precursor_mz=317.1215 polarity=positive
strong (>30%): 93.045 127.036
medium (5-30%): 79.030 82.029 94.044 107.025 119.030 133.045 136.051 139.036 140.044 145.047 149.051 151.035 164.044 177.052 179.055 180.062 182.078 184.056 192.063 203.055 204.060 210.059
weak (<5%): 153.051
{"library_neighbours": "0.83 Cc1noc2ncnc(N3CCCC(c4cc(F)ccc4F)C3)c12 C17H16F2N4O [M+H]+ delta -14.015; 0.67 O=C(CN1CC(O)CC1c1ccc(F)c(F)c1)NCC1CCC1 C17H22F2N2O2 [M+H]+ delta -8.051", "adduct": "[M+H]+", "formula": "C16H14F2N4O", "precursor_ion": "C16H15F2N4O+", "smiles": "c12ncnc(N3CCC(c4c(F)cccc4F)C3)c1c(C)no2", "instrument": "Bruker timsTOF Pro 2", "collision_energy": "60 eV", "ccs": "170.6"}
